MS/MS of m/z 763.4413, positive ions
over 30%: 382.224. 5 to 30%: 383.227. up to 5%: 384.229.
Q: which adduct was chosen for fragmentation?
[2M+H]+
Neutral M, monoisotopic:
381.2165
Formula:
C21H27N5O2
MS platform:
Bruker timsTOF Pro 2
Collision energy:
20 eV
CCS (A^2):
273.4
